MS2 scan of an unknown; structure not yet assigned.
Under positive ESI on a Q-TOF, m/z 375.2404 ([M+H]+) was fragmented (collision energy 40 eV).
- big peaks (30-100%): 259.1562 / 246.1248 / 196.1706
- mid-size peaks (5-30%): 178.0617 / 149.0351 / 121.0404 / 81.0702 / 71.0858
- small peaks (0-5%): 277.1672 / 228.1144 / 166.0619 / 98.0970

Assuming [M+H]+, subtracting the adduct gives 375.2404 - 1.0073 = 374.2331 Da for the neutral.
Tolerance 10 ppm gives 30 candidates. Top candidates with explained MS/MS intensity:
C17H31FN4O4 +0.5 ppm, 96%
C18H35N2O4P -0.9 ppm, 94%
C13H30N10OS +1.7 ppm, 99%
C20H30N4O3 +3.6 ppm, 100%
Rather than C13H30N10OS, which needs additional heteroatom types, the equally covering C20H30N4O3 is selected (+3.6 ppm, RDBE 8).
Interpreting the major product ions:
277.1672 C14H21N4O2+, loss of C6H10O
259.1562 C14H19N4O+, loss of C6H12O2
246.1248 C13H16N3O2+, loss of C7H15NO
196.1706 C12H22NO+, loss of C8H9N3O2
178.0617 C8H8N3O2+, loss of C12H23NO
149.0351 C7H5N2O2+, loss of C13H26N2O
121.0404 C6H5N2O+, loss of C14H26N2O2
81.0702 C6H9+, loss of C14H22N4O3
71.0858 C5H11+, loss of C15H20N4O3
Cleavage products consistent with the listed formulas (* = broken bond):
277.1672 *N1CCCCC1CN(C)C(=O)c1cccc(C(N)=O)n1
246.1248 *CCCC(*)CN(C)C(=O)c1cccc(C(N)=O)n1
196.1706 *CC1CCCCN1C(=O)C(C)C(C)C
178.0617 *N(C)C(=O)c1cccc(C(N)=O)n1
Matched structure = N2-{[(2R)-1-(2,3-dimethylbutanoyl)piperidin-2-yl]methyl}-N2-methylpyridine-2,6-dicarboxamide, C20H30N4O3, C1CCCN(C(=O)C(C)C(C)C)C1CN(C)C(=O)c1cccc(C(N)=O)n1
